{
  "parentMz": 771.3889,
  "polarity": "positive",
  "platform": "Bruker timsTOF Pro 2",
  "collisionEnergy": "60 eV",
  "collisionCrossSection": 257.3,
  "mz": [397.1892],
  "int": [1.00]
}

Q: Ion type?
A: [2M+Na]+
Q: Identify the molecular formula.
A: C21H27FN2O3
